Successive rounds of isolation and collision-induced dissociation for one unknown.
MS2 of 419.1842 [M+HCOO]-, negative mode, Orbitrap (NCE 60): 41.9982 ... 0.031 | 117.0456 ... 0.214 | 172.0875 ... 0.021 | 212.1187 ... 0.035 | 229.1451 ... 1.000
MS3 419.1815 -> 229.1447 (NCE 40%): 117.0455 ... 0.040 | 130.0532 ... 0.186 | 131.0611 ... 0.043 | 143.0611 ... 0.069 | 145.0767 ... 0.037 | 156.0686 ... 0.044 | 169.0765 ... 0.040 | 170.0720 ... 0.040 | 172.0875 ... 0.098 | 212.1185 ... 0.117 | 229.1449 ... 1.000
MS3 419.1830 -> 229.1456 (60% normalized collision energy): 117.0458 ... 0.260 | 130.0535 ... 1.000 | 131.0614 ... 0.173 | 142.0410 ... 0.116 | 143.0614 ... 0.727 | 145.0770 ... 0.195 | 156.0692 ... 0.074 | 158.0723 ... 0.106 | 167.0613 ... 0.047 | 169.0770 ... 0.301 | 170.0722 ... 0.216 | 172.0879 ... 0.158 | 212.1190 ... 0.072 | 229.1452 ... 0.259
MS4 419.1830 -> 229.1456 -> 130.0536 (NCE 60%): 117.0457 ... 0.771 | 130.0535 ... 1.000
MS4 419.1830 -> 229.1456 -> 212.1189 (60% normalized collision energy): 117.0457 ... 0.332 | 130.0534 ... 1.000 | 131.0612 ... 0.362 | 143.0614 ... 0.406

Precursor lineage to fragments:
C22H23N6O3- -(C9H6N2O3)-> C13H17N4- -(C5H11N2)-> C8H6N2-
C22H23N6O3- -(C9H6N2O3)-> C13H17N4- -(H3N)-> C13H14N3-
{"formula": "C21H22N6O", "class": "Benzene and substituted derivatives / N-phenylureas", "smiles": "CN1CCC(NC(=O)Nc2ccc(C#N)cc2)CC1c1nc2ccccc2[nH]1", "name": "Glasdegib"}
